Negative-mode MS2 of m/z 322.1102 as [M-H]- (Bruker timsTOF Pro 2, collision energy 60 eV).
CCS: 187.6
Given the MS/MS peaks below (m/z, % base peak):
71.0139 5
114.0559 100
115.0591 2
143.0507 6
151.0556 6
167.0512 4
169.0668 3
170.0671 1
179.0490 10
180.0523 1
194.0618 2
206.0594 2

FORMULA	C19H17NO4
SMILES	O=C(Cc1cc2c(ccc3ccccc32)o1)NC1CC(C(=O)O)C1
